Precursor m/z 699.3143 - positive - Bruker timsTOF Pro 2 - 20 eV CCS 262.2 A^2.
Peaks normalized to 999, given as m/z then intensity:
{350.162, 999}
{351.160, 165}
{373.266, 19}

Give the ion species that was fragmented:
[2M+H]+
Molecule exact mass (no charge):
349.1539
Formula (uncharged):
C19H19N5O2
